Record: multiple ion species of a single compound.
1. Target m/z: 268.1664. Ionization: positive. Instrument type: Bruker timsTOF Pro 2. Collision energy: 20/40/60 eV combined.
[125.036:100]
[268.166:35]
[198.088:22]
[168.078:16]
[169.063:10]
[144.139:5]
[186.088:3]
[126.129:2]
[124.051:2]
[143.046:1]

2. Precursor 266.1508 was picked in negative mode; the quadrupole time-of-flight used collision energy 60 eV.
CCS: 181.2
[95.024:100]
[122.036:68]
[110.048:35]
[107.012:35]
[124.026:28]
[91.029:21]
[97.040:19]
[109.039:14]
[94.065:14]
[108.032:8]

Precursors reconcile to 267.1591 from 268.1664 as [M+H]+; 267.1581 from 266.1508 as [M-H]-.
{"formula": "C13H21N3O3", "fragments": "from the [M-H]- precursor, 124.026 C5H4N2O2-, 122.036 C5H4N3O-, 110.048 C5H6N2O-, 95.024 C4H3N2O-, 91.029 C5H3N2-", "smiles": "Cn1nc(C(=O)N2CCOC(C(C)(C)C)C2)cc1O"}
